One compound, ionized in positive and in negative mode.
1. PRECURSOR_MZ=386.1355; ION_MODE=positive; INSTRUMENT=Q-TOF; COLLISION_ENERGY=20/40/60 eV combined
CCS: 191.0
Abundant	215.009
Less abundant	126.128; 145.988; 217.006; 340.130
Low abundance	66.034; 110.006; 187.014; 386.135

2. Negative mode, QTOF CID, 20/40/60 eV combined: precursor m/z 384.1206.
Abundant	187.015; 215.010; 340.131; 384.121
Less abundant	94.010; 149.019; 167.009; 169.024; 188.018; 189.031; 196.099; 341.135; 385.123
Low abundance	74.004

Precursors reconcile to 385.1282 from 386.1355 as [M+H]+; 385.1279 from 384.1206 as [M-H]-.
1. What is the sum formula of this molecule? C17H21F2N3O3S
2. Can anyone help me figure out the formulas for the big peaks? from the [M-H]- precursor, 340.131 C16H20F2N3OS-, 215.010 C8H5F2N2OS-, 196.099 C10H14NO3-, 169.024 C7H6FN2S-
3. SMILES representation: Cn1nc(C(F)F)c2cc(C(=O)NC(CC3CCCCC3)C(=O)O)sc21
4. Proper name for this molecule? (2S)-3-cyclohexyl-2-{[3-(difluoromethyl)-1-methyl-1H-thieno[2,3-c]pyrazol-5-yl]formamido}propanoic acid
